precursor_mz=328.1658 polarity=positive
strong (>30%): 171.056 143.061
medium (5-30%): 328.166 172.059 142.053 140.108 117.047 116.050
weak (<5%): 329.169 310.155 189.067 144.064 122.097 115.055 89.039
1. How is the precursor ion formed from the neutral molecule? [M+H]+
2. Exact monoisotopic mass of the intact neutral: 327.1583
3. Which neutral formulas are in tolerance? C18H21N3O3 (+0.7 ppm), C15H25ClF3NO (+2.6 ppm), C15H28ClF2NS (-4.2 ppm), C18H24ClF2N (+6.1 ppm); 37 CHNOPSFCl formulas within 10 ppm
4. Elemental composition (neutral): C18H21N3O3
5. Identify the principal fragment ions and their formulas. 171.056 C10H7N2O+, 143.061 C9H7N2+, 142.053 C9H6N2+, 140.108 C8H14NO+, 116.050 C8H6N+
6. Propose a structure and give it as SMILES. C1(CCC(=O)O)CCCCN1C(=O)c1cccc(-n2cccn2)c1
7. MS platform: Bruker timsTOF Pro 2
8. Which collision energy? 20/40/60 eV combined
9. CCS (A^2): 176.3
